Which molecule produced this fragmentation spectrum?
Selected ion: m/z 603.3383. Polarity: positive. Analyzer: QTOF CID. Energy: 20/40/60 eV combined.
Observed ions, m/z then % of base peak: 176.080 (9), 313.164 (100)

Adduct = [2M+Na]+
Formula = C15H22N4O2
Groups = amide; pyrazole
Smiles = Cc1noc(C)c1C(C)(C)NC(=O)c1ccn(C(C)C)n1
Name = N-[2-(3,5-dimethyl-1,2-oxazol-4-yl)propan-2-yl]-1-(propan-2-yl)-1H-pyrazole-3-carboxamide
